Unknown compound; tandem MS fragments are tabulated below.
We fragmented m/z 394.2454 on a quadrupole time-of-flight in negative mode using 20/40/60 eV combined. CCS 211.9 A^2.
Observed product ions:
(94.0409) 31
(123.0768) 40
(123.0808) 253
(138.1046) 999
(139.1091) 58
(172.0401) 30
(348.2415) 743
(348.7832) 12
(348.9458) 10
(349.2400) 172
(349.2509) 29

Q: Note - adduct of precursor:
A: [M+HCOO]-
Q: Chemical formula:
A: C18H31N5O2
Q: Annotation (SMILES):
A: n1c(CCC)cc(NC(=O)NC2CCN(CC3CCOC3)CC2)n1C
Q: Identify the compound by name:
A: 3-(1-methyl-3-propyl-1H-pyrazol-5-yl)-1-{1-[(oxolan-3-yl)methyl]piperidin-4-yl}urea
